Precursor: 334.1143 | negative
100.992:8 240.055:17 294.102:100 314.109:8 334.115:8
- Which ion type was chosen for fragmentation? [M-H]-
- Neutral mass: 335.1212
- Candidate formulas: C14H20ClF2N3O2 (+1.1 ppm), C17H19ClFN3O (+4.5 ppm), C20H15F2N3 (-5.5 ppm), C15H21N5S2 (-6.7 ppm), C15H23F2NOS2 (+7.9 ppm); 58 CHNOPSFCl formulas within 10 ppm
- Provide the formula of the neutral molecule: C14H20ClF2N3O2
- What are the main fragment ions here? 314.109 C14H18ClFN3O2-, 294.102 C14H17ClN3O2-, 240.055 C10H11ClN3O2-
- Name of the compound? rac-N-[(1R,2R)-4-[(4-chloro-1H-pyrazol-1-yl)methyl]-2-hydroxycyclopentyl]-3,3-difluoropentanamide
- Structure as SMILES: CCC(F)(F)CC(=O)NC1CC(Cn2cc(Cl)cn2)CC1O
- MS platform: Bruker timsTOF Pro 2
- Collision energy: 20 eV
- Collision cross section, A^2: 186.9
